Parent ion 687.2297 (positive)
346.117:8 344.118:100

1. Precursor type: [2M+H]+
2. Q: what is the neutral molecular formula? C16H17N5O2S
3. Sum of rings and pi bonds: 11
4. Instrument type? Bruker timsTOF Pro 2
5. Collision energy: 20 eV
6. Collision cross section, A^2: 248.8
